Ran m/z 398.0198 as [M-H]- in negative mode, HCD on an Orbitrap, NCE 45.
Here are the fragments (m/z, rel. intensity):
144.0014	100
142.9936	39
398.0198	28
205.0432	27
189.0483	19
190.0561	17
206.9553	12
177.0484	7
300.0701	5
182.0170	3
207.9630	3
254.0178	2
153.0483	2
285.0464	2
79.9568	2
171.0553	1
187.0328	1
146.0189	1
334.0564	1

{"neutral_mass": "399.0278", "precursor_ion": "C16H14ClFN3O2S2-", "formula": "C16H15ClFN3O2S2", "rdbe": "10", "groups": "aniline nitrogen; sulfonamide; benzene ring; thiophene; pyrazole; aryl fluoride; aryl chloride", "smiles": "Cc1cc(-c2c(C)sc(C)c2S(=O)(=O)Nc2ccc(F)c(Cl)c2)n[nH]1"}
